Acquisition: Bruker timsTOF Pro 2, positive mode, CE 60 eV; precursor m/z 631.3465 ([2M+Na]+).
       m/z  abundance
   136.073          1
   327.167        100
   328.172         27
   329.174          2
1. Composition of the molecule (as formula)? C17H24N2O3
2. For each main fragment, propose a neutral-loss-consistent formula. 327.167 C17H24N2NaO3+
3. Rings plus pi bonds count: 7
4. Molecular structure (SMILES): CCCOc1cccc(CNC(=O)NC2CC3CCC2O3)c1
5. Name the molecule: 3-{7-oxabicyclo[2.2.1]heptan-2-yl}-1-[(3-propoxyphenyl)methyl]urea
